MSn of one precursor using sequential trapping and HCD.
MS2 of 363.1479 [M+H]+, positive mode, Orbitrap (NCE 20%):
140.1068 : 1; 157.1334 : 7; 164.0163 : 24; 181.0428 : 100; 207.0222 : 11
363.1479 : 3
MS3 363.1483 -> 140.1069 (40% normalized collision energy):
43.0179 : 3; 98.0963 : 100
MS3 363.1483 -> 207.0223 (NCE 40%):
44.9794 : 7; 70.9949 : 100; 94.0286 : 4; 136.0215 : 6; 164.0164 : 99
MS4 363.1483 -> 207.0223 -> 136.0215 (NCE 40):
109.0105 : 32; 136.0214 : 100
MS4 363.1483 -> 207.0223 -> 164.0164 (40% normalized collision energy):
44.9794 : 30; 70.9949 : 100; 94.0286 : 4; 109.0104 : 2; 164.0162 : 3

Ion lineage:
C17H23N4O3S+ -(C9H9N3O2S)-> C8H14NO+
C17H23N4O3S+ -(C8H16N2O)-> C9H7N2O2S+ -(C2HNO2)-> C7H6NS+
C17H23N4O3S+ -(C8H16N2O)-> C9H7N2O2S+ -(CHNO)-> C8H6NOS+
Q: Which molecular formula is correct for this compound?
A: C17H22N4O3S
Q: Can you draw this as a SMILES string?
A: CC(=O)N1CCC(CNC(=O)NCc2csc(-c3ccco3)n2)CC1
